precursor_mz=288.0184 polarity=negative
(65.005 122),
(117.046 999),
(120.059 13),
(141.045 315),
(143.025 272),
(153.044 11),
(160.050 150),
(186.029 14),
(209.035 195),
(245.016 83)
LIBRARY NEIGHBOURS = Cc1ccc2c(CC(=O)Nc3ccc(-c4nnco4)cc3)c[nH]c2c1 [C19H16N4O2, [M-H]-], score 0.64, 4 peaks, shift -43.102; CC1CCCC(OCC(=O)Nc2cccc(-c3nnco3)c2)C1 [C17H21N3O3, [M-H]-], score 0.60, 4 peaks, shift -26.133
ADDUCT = [M-H]-
CANDIDATE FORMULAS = C13H8ClN3O3 (+0.9 ppm), C12H8N3O4P (+1.5 ppm), C11H13ClNO4P (-4.8 ppm), C12H5F2N5S (+8.0 ppm), C8H10F3NO5S (+8.6 ppm); 48 CHNOPSFCl formulas within 10 ppm
FORMULA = C13H8ClN3O3
FRAGMENTS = 143.025 C8H3N2O-, 117.046 C7H5N2-, 65.005 C4HO-
GROUPS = amide, benzene ring, furan, aryl chloride
SMILES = O=C(Nc1cccc(-c2nnco2)c1)c1ccc(Cl)o1
NAME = 5-chloro-N-[3-(1,3,4-oxadiazol-2-yl)phenyl]furan-2-carboxamide
INSTRUMENT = Bruker timsTOF Pro 2
COLLISION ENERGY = 40 eV
CCS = 165.1
